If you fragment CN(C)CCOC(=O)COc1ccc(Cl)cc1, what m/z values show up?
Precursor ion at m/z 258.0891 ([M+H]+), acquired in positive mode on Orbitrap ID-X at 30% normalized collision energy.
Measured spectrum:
44.0493:6[C2H6N+] 45.0571:2[C2H7N+] 58.0648:4[C3H8N+] 70.0647:3[C4H8N+] 72.0804:100[C4H10N+] 73.0280:4[C3H5O2+] 86.0358:23[C4H6O2+] 131.0938:6[C6H13NO2+] 141.0099:15[C7H6ClO+] 178.0622:8 213.0313:28[C10H10ClO3+] 258.0891:3[C12H17ClNO3+]
